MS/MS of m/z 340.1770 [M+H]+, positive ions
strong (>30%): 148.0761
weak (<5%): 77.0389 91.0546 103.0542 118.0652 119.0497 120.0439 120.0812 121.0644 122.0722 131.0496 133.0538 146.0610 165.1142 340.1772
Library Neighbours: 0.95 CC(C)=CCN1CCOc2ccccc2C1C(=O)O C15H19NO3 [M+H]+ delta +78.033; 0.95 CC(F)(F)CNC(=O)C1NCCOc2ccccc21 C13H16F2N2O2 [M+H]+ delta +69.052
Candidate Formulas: C18H21N5O2 (+0.6 ppm), C10H22F5N5O2 (+1.1 ppm), C12H26ClN5O4 (+7.1 ppm), C18H26FNO2S (+8.5 ppm), C15H25N5O2S (-9.4 ppm); 31 CHNOPSFCl formulas within 10 ppm
Formula: C18H21N5O2
Fragments: 148.0761 C9H10NO+; 131.0496 C9H7O+; 103.0542 C8H7+
Smiles: O=C(C1NCCOc2ccccc21)N1CCN(c2cnccn2)CC1
Instrument: Bruker timsTOF Pro 2
Collision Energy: stepped 20/40/60 eV
Ccs: 263.6
